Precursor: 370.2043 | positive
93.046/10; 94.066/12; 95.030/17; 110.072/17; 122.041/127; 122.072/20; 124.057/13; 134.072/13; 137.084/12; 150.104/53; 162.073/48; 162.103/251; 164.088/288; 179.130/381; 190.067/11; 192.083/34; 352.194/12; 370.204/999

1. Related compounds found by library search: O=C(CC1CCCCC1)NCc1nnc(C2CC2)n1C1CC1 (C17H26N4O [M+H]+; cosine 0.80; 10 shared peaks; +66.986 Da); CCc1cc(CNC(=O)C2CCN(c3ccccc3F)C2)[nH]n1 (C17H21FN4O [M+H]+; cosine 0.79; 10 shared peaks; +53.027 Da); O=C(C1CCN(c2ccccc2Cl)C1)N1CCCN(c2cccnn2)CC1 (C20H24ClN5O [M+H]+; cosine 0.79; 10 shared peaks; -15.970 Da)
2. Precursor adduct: [M+H]+
3. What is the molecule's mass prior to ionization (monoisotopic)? 369.1965
4. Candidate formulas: C20H24FN5O (+1.4 ppm), C17H30F3NO2S (+5.7 ppm), C13H29FN5O4P (+7.9 ppm); 42 CHNOPSFCl formulas within 10 ppm
5. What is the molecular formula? C20H24FN5O
6. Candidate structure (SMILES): C1(C(=O)NCc2nnc(C3CC3)n2C2CC2)CCN(c2ccccc2F)C1
7. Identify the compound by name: N-[(4,5-dicyclopropyl-4H-1,2,4-triazol-3-yl)methyl]-1-(2-fluorophenyl)pyrrolidine-3-carboxamide
8. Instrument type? Bruker timsTOF Pro 2
9. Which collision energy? 20/40/60 eV combined
10. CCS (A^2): 187.2
